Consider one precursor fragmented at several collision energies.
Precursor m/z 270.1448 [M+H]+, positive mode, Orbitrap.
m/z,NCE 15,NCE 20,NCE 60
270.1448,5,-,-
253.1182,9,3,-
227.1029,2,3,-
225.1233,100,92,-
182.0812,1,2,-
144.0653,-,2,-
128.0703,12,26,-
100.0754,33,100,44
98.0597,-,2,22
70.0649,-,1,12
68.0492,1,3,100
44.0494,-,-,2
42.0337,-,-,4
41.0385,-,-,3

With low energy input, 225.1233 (C11H17N2O3+) is the prominent product ion; with high energy input, 68.0492 (C4H6N+) is.
FORMULA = C12H19N3O4
SMILES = COC1CC(C(N)=O)N(C(=O)C2CC(=O)N(C)C2)C1
